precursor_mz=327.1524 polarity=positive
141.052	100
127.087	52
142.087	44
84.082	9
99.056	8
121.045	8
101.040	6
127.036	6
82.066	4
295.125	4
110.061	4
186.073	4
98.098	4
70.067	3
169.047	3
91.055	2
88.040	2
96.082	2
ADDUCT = [M+H]+
FORMULA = C16H20F2N2O3
FRAGMENTS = 295.125 C15H17F2N2O2+, 142.087 C7H12NO2+, 141.052 C8H7F2+, 127.087 C6H11N2O+, 127.036 C7H5F2+, 99.056 C4H7N2O+, 84.082 C5H10N+, 82.066 C5H8N+
DIAGNOSTIC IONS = 84.082 = tetrahydropyridinium (piperidine type)
SMILES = COC(=O)N1CCC(NC(=O)CCc2cccc(F)c2F)CC1
INSTRUMENT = Bruker timsTOF Pro 2
COLLISION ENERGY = 40 eV
CCS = 168.9
